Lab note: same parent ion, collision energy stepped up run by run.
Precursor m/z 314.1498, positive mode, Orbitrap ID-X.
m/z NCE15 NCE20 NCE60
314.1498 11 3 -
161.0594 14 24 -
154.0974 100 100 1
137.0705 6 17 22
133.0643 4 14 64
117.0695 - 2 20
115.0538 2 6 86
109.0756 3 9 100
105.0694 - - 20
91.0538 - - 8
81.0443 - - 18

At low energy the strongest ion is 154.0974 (C7H12N3O+), but at high energy 109.0756 (C6H9N2+) outgrows it.
ADDUCT: [M+H]+
FRAGMENTS: 161.0594 C10H9O2+, 154.0974 C7H12N3O+, 137.0705 C7H9N2O+, 133.0643 C9H9O+, 117.0695 C9H9+, 115.0538 C9H7+, 109.0756 C6H9N2+, 105.0694 C8H9+
FORMULA: C17H19N3O3
SMILES: CCn1ccc(CC(=O)NC2CC(C(=O)O)c3ccccc32)n1
